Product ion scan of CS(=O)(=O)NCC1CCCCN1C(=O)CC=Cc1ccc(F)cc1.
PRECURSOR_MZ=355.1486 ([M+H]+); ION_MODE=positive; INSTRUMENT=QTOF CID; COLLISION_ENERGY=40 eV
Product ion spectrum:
[81.071 0.03] = C6H9+, [98.097 0.21] = C6H12N+, [109.045 0.04] = C7H6F+, [115.055 0.11] = C9H7+, [115.123 0.04] = C6H15N2+, [133.045 0.05] = C9H6F+, [135.061 1.00] = C9H8F+, [193.101 0.87], [260.145 0.10] = C16H19FNO+
